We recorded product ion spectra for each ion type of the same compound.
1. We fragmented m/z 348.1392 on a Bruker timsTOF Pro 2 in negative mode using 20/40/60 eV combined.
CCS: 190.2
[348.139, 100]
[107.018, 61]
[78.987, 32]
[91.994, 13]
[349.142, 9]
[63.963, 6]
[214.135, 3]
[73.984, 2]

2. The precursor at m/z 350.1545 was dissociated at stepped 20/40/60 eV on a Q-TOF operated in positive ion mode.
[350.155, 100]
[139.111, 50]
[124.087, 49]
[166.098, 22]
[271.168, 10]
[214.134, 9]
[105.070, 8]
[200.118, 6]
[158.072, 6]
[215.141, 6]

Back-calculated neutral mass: 349.1465 from 348.1392 as [M-H]-; 349.1472 from 350.1545 as [M+H]+.
FORMULA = C17H23N3O3S
FRAGMENTS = from the [M+H]+ precursor, 271.168 C16H21N3O+, 214.134 C13H16N3+, 200.118 C12H14N3+, 166.098 C8H12N3O+, 158.072 C9H8N3+
SMILES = CC(C(=O)Nc1cc(C(C)(C)C)nn1-c1ccccc1)S(C)(=O)=O
NAME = N-(3-tert-butyl-1-phenyl-1H-pyrazol-5-yl)-2-methanesulfonylpropanamide
